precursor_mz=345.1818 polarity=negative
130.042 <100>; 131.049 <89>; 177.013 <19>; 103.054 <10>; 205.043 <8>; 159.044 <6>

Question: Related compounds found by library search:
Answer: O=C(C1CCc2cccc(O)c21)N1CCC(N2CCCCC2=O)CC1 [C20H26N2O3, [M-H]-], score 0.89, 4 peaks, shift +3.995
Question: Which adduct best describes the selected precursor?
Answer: [M-H]-
Question: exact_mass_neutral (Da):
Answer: 346.1893
Question: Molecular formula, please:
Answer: C19H26N2O4
Question: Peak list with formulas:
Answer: 131.049 C9H7O-; 130.042 C9H6O-; 103.054 C8H7-
Question: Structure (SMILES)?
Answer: CCOC(=O)N(C)C1CCN(C(=O)C2CCc3cccc(O)c32)CC1
Question: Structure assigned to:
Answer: ethyl N-[1-(7-hydroxy-2,3-dihydro-1H-indene-1-carbonyl)piperidin-4-yl]-N-methylcarbamate
Question: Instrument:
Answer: Bruker timsTOF Pro 2
Question: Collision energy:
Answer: 60 eV
Question: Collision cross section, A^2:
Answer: 199.3
